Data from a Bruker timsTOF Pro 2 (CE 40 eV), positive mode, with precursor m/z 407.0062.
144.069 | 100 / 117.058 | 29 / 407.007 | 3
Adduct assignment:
[M+H]+
Deduce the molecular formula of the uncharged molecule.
C17H15BrN2O3S
Write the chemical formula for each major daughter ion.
144.069 C9H8N2+
Structure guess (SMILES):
CCOc1cc(S(=O)(=O)Nc2cnc3ccccc3c2)ccc1Br
